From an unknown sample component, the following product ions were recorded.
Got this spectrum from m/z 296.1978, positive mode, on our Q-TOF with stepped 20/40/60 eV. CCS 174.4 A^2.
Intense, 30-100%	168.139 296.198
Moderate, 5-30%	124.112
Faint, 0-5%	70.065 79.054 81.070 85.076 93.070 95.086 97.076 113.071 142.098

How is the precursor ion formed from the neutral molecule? [M+H]+
Identify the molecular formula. C15H25N3O3
Molecule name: 4-(2-{1-methyl-8-oxa-2-azaspiro[4.5]decan-2-yl}acetyl)piperazin-2-one
Which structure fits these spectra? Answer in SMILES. C(C(=O)N1CCNC(=O)C1)N1CCC2(CCOCC2)C1C
